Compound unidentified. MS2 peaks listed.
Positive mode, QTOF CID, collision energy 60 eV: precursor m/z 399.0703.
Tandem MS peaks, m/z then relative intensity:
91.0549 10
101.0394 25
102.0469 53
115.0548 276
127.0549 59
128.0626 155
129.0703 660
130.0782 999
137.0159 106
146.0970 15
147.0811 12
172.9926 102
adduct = [M+H]+
formula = C18H20Cl2N2O2S
smiles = NS(=O)(=O)c1ccc2c(c1)C(NCCc1cc(Cl)cc(Cl)c1)CCC2
